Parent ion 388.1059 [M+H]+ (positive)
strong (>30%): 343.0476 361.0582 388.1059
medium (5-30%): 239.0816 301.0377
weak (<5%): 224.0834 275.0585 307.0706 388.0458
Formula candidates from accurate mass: C19H18ClN3O4 (+0.1 ppm), C15H22ClF3NO3P (+2.1 ppm), C10H17ClF3N9S (+4.6 ppm); 70 CHNOPSFCl formulas within 5 ppm
Based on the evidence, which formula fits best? C19H18ClN3O4
Assign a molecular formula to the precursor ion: C19H19ClN3O4+
Write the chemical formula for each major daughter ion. 343.0476 C17H12ClN2O4+, 301.0377 C15H10ClN2O3+, 275.0585 C14H12ClN2O2+
To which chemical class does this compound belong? Pyrazoles
Structure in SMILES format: c1(OC)ccc(-c2c(-c3cc(Cl)c(O)cc3O)n[nH]c2C(=O)NCC)cc1
Instrument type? Orbitrap ID-X
CE: 20% (normalized)
